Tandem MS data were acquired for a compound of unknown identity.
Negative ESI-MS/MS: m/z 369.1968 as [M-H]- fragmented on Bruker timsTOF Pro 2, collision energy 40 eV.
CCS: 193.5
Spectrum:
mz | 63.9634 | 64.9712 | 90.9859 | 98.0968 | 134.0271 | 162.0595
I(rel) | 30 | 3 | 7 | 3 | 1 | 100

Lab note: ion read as [M-H]-, so M = 369.1968 + 1.0073 = 370.2041 Da.
Candidates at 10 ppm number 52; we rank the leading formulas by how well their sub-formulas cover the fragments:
C17H30N4O3S +0.6 ppm, 100%
C14H31FN4O4S -2.5 ppm, 100%
C11H31N8O2PS +3.4 ppm, 100%
C15H35N2O4PS -3.9 ppm, 100%
Equal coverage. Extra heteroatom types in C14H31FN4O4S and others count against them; C17H30N4O3S stands (+0.6 ppm, RDBE 5).
Annotated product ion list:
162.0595 C6H12NO2S-, loss of C11H17N3O
98.0968 C6H12N-, loss of C11H17N3O3S
90.9859 C2H3O2S-, loss of C15H26N4O
63.9634 O2S-, loss of C17H29N4O
Structural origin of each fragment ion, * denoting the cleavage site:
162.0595 *N1CCS(=O)(=O)CC(C)C1
Compound: CC(C)Cn1ncc(NC(=O)N2CCS(=O)(=O)CC(C)C2)c1C(C)C; Formula: C17H30N4O3S
